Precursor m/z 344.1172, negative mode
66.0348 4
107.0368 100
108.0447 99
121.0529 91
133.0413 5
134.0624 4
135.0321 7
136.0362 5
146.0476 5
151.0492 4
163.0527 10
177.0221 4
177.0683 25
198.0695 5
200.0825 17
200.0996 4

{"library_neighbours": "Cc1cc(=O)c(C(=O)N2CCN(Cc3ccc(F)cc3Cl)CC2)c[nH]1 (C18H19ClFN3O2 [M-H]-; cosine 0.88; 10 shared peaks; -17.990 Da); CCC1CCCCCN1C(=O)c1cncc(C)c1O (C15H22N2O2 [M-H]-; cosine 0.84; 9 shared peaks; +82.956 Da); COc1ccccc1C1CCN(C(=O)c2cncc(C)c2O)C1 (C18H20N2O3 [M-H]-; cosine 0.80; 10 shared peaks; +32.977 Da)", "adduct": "[M-H]-", "formula": "C18H20ClN3O2", "fragments": "200.0825 C11H10N3O-, 133.0413 C7H5N2O-, 108.0447 C6H6NO-", "name": "5-{4-[(3-chlorophenyl)methyl]piperazine-1-carbonyl}-2-methyl-1,4-dihydropyridin-4-one", "smiles": "Cc1cc(=O)c(C(=O)N2CCN(Cc3cccc(Cl)c3)CC2)c[nH]1", "instrument": "Bruker timsTOF Pro 2", "collision_energy": "60 eV", "ccs": "276.6"}
